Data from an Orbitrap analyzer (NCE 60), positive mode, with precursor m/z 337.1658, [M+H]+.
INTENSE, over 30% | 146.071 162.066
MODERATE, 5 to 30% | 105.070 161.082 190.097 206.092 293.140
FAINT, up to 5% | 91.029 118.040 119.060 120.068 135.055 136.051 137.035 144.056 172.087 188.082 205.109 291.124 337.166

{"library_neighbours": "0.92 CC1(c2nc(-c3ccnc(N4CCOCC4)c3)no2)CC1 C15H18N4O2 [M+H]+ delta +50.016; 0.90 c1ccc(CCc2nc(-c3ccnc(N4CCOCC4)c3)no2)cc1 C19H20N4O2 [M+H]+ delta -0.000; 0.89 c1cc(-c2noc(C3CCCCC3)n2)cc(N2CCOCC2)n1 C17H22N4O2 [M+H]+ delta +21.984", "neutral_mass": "336.1586", "formula": "C19H20N4O2", "smiles": "Cc1ccc(Cc2nc(-c3ccnc(N4CCOCC4)c3)no2)cc1", "name": "4-(4-{5-[(4-METHYLPHENYL)METHYL]-1,2,4-OXADIAZOL-3-YL}PYRIDIN-2-YL)MORPHOLINE"}
